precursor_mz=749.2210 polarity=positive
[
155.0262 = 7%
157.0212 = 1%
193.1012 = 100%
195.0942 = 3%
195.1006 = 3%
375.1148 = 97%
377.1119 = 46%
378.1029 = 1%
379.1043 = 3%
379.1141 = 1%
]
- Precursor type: [2M+H]+
- Proposed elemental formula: C16H23ClN2O4S
- Rings/DBs: 6
- Structure, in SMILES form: COc1ccc(Cl)cc1CC(=O)N1CCCCC1CNS(C)(=O)=O
- So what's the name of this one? N-({1-[2-(5-chloro-2-methoxyphenyl)acetyl]piperidin-2-yl}methyl)methanesulfonamide
- Which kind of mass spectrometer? Bruker timsTOF Pro 2
- CE: 40 eV
- Collision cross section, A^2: 246.1
